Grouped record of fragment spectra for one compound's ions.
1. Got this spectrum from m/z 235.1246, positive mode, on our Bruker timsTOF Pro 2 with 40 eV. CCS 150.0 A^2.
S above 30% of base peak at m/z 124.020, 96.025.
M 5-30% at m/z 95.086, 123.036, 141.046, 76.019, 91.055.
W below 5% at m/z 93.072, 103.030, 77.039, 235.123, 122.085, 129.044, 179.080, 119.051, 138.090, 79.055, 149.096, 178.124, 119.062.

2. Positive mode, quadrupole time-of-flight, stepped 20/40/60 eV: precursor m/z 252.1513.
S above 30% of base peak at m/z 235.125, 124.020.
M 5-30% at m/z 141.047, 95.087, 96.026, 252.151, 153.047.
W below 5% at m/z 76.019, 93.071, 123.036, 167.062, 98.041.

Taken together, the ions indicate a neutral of 251.1439 from 235.1246 as [M+H-NH3]+; 251.1440 from 252.1513 as [M+H]+.
Formula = C13H18FN3O
Fragments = from the [M+H-NH3]+ precursor, 141.046 C6H6FN2O+, 124.020 C6H3FNO+, 123.036 C6H4FN2+, 96.025 C5H3FN+, 95.086 C7H11+
Smiles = NCC(NC(=O)c1ccncc1F)C1CCCC1
Name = N-(2-amino-1-cyclopentylethyl)-3-fluoropyridine-4-carboxamide
